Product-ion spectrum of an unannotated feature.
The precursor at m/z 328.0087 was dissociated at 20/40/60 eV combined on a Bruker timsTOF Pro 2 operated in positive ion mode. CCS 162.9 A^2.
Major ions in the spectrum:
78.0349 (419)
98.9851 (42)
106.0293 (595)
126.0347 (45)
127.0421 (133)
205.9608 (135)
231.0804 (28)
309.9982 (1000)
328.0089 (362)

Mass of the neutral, [M+H]+ basis: 328.0087 - 1.0073 = 327.0014 Da
Allowing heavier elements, C15H10BrN3O fits at +2.1 ppm (RDBE 12).
Major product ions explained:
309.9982 C15H9BrN3+, loss of water (H2O)
205.9608 C9H5BrN+, loss of C6H6N2O
127.0421 C9H5N+, loss of C6H6BrN2O
126.0347 C9H4N+, loss of C6H7BrN2O
106.0293 C6H4NO+, loss of C9H7BrN2
78.0349 C5H4N+, loss of C10H7BrN2O
Spectrum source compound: O=C(Nc1ccc(Br)c2cccnc12)c1cccnc1, C15H10BrN3O.
Isomers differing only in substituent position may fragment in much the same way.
